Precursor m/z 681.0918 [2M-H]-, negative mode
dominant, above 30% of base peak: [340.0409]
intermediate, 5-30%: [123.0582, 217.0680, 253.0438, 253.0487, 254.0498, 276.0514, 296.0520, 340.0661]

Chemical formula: C13H12FN3O5S. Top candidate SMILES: Cn1cc(S(=O)(=O)Nc2ccc(C(=O)O)c(F)c2)cc1C(N)=O. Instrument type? Bruker timsTOF Pro 2. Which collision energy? 60 eV.
